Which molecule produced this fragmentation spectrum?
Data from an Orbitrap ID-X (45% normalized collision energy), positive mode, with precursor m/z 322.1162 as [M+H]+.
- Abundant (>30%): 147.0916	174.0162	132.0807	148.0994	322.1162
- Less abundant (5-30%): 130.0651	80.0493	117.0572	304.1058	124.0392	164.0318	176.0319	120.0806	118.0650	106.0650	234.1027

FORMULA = C16H14F3N3O
SMILES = O=C(c1ccc(C(F)(F)F)nc1)N1CCCC1c1cccnc1
